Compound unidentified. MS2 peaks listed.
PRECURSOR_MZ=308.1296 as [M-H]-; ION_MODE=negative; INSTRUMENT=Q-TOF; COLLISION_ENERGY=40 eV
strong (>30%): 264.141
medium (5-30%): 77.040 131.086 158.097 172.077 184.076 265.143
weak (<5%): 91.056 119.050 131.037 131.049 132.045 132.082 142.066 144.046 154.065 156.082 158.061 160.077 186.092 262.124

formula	C19H19NO3
smiles	O=C(O)c1ccc(C(=O)N2CCCC(c3ccccc3)C2)cc1
